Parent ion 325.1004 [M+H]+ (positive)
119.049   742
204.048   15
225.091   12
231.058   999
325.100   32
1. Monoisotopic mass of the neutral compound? 324.0932
2. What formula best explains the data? C18H16N2O2S
3. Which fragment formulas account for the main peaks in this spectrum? 231.058 C12H11N2OS+; 119.049 C8H7O+
4. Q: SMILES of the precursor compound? Cc1ccc(C(=O)Nc2nc(COc3ccccc3)cs2)cc1
5. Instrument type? Orbitrap ID-X
6. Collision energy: NCE 20
